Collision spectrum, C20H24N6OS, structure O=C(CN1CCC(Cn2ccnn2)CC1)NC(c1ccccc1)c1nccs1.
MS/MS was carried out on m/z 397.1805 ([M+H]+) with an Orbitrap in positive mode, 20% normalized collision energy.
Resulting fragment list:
138.0912 16 [C8H12NO+] | 155.1177 5 [C8H15N2O+] | 174.0371 34 [C10H8NS+] | 179.1290 57 [C9H15N4+] | 210.1238 2 | 231.0586 6 [C12H11N2OS+] | 243.1493 3 [C15H19N2O+] | 328.1475 100 [C18H22N3OS+] | 397.1801 15 [C20H25N6OS+]
